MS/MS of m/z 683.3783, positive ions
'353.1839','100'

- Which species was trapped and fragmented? [2M+Na]+
- Neutral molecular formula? C19H26N2O3
- MS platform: Bruker timsTOF Pro 2
- Collision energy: 40 eV
- CCS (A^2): 254.2
